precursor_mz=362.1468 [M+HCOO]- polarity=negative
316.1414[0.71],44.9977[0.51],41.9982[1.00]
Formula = C15H19N5O3
Rdbe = 9
Groups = amide; pyridine; morpholine
Smiles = CC(C)NC(=O)c1nc(-c2ccnc(N3CCOCC3)c2)no1
Name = 3-[2-(MORPHOLIN-4-YL)PYRIDIN-4-YL]-N-(PROPAN-2-YL)-1,2,4-OXADIAZOLE-5-CARBOXAMIDE
Instrument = Orbitrap ID-X, MSn scans merged into one pseudo-MS2
Collision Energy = merged NCE 15/20/40/60
